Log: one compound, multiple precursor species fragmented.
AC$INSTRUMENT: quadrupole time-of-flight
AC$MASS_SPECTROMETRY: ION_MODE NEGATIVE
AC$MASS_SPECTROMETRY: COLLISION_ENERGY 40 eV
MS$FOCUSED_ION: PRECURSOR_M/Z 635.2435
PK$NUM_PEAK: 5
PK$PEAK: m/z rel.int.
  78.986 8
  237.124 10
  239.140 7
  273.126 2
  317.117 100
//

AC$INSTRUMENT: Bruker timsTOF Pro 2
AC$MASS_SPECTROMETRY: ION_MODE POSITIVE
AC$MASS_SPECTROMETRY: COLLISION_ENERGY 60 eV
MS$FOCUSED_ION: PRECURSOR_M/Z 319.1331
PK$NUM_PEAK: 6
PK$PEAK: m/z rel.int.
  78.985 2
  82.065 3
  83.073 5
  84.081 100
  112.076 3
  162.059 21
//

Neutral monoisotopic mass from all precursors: 318.1254 from 635.2435 as [2M-H]-, 318.1258 from 319.1331 as [M+H]+.
What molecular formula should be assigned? C13H22N2O5S. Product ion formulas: from the [M+H]+ precursor, 162.059 C6H12NO2S+, 84.081 C5H10N+, 83.073 C5H9N+, 82.065 C5H8N+. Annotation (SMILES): CS(=O)(=O)N1CCCCC1C(=O)N1CCCC(C(=O)O)C1.
